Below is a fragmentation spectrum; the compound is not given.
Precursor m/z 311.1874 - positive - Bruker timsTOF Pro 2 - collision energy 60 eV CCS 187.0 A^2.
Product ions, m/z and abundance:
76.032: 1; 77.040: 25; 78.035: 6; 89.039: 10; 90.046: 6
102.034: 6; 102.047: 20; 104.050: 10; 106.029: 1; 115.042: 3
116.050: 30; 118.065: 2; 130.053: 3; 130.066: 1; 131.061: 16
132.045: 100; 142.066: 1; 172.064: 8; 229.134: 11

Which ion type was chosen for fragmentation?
[M+H]+
Determine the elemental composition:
C18H22N4O
Translate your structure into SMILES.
CCC(C)Cc1nc(-c2cccc(Cn3ccnc3C)c2)no1
